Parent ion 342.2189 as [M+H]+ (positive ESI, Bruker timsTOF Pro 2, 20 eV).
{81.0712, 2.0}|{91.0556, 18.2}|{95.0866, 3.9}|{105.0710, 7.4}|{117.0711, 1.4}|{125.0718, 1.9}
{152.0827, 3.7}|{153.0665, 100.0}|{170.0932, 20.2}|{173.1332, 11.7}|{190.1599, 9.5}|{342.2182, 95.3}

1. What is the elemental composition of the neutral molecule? C20H27N3O2
2. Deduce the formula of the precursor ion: C20H28N3O2+
3. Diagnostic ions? 91.0556 = benzyl/tropylium
4. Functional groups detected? amide, benzene ring
5. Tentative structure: C(CC(=O)NC(Cc1ccccc1)C1CCCC1)Cc1nc(C)no1
